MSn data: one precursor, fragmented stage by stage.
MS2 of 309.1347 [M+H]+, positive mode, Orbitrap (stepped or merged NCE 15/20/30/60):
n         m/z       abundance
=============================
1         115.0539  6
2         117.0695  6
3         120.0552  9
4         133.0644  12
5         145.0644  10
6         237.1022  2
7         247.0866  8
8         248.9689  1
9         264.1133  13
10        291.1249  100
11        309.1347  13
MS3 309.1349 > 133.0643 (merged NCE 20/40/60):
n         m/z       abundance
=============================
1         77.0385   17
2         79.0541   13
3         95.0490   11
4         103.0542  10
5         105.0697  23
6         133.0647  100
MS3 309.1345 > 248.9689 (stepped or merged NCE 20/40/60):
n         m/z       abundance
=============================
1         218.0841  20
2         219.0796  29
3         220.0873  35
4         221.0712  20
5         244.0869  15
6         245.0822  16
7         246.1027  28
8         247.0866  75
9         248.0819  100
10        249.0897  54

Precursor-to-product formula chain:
C17H17N4O2+ -(C8H8N4O)-> C9H9O+
Proposed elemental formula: C17H16N4O2. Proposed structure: OC(CNc1ncnc2ncccc12)c1ccc2c(c1)CCO2.
